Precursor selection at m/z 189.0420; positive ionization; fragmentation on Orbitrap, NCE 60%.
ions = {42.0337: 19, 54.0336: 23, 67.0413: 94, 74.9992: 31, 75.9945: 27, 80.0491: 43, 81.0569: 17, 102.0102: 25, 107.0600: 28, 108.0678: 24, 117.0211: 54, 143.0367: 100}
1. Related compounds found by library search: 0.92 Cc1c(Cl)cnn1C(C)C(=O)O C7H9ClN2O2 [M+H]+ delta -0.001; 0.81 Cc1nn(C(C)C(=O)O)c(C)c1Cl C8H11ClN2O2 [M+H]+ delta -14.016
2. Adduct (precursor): [M+H]+
3. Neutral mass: 188.0353
4. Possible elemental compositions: C5H5FN4O3 (+0.8 ppm), C6H9N2O3P (-1.9 ppm), C7H9ClN2O2 (-2.8 ppm)
5. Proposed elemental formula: C7H9ClN2O2
6. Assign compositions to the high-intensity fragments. 143.0367 C6H8ClN2+, 117.0211 C4H6ClN2+, 108.0678 C6H8N2+, 107.0600 C6H7N2+
7. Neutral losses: CH2O2 (formic acid (or H2O + CO)) to 143.0367
8. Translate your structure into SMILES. Cc1nn(C(C)C(=O)O)cc1Cl
